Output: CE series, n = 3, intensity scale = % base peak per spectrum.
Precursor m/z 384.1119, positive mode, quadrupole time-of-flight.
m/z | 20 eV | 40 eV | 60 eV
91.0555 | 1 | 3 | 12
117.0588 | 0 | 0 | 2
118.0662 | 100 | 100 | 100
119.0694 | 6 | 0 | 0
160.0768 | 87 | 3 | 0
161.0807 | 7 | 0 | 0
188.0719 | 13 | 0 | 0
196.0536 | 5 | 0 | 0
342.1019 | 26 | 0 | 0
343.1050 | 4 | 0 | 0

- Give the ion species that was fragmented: [M+H]+
- Fragment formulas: 342.1019 C18H17ClN3O2+; 160.0768 C10H10NO+; 118.0662 C8H8N+; 91.0555 C7H7+
- Candidate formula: C20H18ClN3O3
- Predicted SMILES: CCOc1ccc(-c2noc(C3Cc4ccccc4N3C(C)=O)n2)cc1Cl
